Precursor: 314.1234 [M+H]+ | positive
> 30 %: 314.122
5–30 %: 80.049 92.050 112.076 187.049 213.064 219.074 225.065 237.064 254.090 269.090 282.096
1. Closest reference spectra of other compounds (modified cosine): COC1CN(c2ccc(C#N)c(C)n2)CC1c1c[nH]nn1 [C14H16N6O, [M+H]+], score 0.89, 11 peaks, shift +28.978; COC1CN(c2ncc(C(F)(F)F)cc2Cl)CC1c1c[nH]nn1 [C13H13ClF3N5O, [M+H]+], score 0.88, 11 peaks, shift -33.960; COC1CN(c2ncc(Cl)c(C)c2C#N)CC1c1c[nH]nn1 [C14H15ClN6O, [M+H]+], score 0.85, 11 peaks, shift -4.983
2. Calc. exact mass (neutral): 313.1150
3. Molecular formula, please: C13H14F3N5O
4. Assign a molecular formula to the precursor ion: C13H15F3N5O+
5. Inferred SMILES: COC1CN(c2cccc(C(F)(F)F)n2)CC1c1c[nH]nn1
6. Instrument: Bruker timsTOF Pro 2
7. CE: 20 eV
8. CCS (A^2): 166.0
